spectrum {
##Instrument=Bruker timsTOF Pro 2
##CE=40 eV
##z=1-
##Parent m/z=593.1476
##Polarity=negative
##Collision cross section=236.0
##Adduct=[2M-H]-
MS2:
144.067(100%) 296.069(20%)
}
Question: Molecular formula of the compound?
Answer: C14H16ClNO4
Question: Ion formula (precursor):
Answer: C28H31Cl2N2O8-
Question: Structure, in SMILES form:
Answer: O=C(O)CC1COCCN1C(=O)Cc1ccc(Cl)cc1
